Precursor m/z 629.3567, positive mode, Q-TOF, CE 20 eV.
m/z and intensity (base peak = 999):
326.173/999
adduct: [2M+Na]+
formula: C18H25NO3
fragments: 326.173 C18H25NNaO3+
